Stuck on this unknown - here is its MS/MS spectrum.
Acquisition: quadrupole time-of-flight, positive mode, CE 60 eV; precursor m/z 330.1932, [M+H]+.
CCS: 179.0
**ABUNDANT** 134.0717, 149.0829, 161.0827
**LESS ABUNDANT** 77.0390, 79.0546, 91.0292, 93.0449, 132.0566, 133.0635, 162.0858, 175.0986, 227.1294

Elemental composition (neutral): C17H23N5O2
Deduced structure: Cc1nnc(N2CCC(C(O)C(=O)NC3CC3)CC2)c(C#N)c1C
